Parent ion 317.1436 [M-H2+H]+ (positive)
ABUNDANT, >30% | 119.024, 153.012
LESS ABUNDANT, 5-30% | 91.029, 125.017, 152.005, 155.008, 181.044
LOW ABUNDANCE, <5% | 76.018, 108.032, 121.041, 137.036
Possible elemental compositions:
C8H24ClFN8S (+0.8 ppm), C16H22N4OS (+1.7 ppm), C9H23FN4O7 (-9.8 ppm); 33 CHNOPSFCl formulas within 10 ppm
Formula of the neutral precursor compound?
C16H22N4OS
Which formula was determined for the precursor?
C16H21N4OS+
Assign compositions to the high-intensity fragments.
181.044 C8H9N2OS+, 153.012 C6H5N2OS+, 152.005 C6H4N2OS+, 119.024 C6H3N2O+, 91.029 C5H3N2+
Deduced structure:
CCSc1ccc(NC(=O)N2CCC(N3CC=CC3)C2)cn1
Which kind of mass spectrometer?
Bruker timsTOF Pro 2
Energy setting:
60 eV
CCS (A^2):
181.7
